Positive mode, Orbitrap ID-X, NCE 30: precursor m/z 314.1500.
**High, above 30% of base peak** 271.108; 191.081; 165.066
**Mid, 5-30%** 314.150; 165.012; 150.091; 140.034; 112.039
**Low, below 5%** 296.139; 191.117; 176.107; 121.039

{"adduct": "[M+H]+", "formula": "C17H19N3O3", "fragments": "296.139 C17H18N3O2+, 271.108 C15H15N2O3+, 191.117 C11H15N2O+, 191.081 C10H11N2O2+, 176.107 C11H14NO+, 165.066 C8H9N2O2+, 150.091 C9H12NO+, 121.039 C6H5N2O+", "smiles": "COc1cccc(N2CCN(C(=O)c3cccc(=O)[nH]3)CC2)c1", "name": "6-[4-(3-methoxyphenyl)piperazine-1-carbonyl]-1,2-dihydropyridin-2-one"}
